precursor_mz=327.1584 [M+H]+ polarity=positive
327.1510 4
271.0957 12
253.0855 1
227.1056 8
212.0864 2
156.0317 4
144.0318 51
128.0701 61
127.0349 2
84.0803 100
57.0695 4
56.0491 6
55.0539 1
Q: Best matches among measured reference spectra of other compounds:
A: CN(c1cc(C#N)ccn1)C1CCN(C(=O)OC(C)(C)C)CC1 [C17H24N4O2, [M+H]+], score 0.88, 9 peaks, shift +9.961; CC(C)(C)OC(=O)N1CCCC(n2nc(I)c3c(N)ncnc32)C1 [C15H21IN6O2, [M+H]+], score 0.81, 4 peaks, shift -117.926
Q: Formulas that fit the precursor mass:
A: C15H23ClN4O2 (+0.5 ppm), C15H31ClOS2 (+2.0 ppm), C10H24Cl2N8 (+3.1 ppm), C13H27FN2O2S2 (+4.1 ppm); 22 CHNOPSFCl formulas within 5 ppm
Q: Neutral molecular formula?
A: C15H23ClN4O2
Q: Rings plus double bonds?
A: 6
Q: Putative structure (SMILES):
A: CN(c1ncc(Cl)cn1)C1CCN(C(=O)OC(C)(C)C)CC1
Q: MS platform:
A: Orbitrap ID-X
Q: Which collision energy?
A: NCE 30%
